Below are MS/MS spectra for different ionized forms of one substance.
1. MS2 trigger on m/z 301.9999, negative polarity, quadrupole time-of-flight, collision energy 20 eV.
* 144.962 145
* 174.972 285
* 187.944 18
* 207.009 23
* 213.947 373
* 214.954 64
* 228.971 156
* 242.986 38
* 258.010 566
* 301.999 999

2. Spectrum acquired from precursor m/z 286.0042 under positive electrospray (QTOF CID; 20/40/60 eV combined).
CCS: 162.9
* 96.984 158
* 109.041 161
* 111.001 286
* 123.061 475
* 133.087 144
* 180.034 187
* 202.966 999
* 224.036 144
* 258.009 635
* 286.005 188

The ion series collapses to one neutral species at 303.0072 from 301.9999 as [M-H]-, 303.0075 from 286.0042 as [M+H-H2O]+.
formula: C12H11Cl2NO4
fragments: from the [M-H]- precursor, 258.010 C11H10Cl2NO2-, 214.954 C8H3Cl2NO2-, 213.947 C8H2Cl2NO2-, 174.972 C7H5Cl2O-, 144.962 C6H3Cl2-
smiles: COc1c(Cl)cc(C(=O)NC2(C(=O)O)CC2)cc1Cl
